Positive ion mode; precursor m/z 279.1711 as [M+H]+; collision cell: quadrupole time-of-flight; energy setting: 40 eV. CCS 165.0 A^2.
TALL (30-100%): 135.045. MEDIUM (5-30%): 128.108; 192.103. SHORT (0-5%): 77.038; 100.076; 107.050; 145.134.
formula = C15H22N2O3
smiles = Cc1ccc(O)c(C(=O)NCCCN2CCOCC2)c1
name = 2-hydroxy-5-methyl-N-[3-(morpholin-4-yl)propyl]benzamide
